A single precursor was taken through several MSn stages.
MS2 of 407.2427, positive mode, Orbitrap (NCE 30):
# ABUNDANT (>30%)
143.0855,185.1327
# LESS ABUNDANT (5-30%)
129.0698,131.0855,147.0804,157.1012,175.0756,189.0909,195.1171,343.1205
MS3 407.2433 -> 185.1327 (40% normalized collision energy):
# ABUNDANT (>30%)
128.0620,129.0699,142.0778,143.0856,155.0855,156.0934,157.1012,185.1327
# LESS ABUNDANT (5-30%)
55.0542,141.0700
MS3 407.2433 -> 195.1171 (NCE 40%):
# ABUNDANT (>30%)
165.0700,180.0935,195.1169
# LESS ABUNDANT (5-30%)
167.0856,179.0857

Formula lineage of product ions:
C23H35O6+ -(C9H18O6)-> C14H17+
C23H35O6+ -(C8H20O6)-> C15H15+
1. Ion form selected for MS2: [M+H]+
2. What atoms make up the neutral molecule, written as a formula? C23H34O6
3. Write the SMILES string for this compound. C=C1C(=O)OC2CC(C)=C(C(C)CCCOC(C)=O)C(OC(=O)CC(C)CC)C12
